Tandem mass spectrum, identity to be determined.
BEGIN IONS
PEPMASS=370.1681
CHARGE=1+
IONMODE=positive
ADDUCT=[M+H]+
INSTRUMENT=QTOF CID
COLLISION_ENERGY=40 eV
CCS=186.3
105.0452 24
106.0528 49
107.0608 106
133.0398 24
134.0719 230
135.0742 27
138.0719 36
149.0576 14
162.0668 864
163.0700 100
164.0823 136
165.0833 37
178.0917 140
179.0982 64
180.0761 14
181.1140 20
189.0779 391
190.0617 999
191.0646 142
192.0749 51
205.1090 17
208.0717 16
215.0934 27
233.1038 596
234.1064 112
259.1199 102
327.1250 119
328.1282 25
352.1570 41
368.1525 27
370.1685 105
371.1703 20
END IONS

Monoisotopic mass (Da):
369.1601
What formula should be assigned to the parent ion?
C19H21FN5O2+
Annotate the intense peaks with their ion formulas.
327.1250 C17H16FN4O2+, 233.1038 C11H13N4O2+, 190.0617 C9H8N3O2+, 178.0917 C10H11FN2+, 164.0823 C8H10N3O+
Which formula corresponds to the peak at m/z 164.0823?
C8H10N3O+
Which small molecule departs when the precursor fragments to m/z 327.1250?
C2H5N
Neutral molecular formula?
C19H20FN5O2
RDB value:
12
List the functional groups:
amide, aniline nitrogen, benzene ring, pyridine, piperazine, pyrazole, aryl fluoride
Proposed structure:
Cc1cc(C(=O)N2CCN(c3ccc(F)cc3)CC2)c2c(=O)[nH]n(C)c2n1
